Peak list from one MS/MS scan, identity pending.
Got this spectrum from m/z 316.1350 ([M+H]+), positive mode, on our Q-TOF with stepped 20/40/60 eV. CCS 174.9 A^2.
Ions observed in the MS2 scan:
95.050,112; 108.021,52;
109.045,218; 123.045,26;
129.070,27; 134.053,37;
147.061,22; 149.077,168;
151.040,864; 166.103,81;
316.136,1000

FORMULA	C18H18FNO3
GROUPS	amide, phenol, methoxy, benzene ring, pyrrolidine, aryl fluoride
SMILES	COc1ccc(C(=O)N2CCC(c3cccc(F)c3)C2)c(O)c1
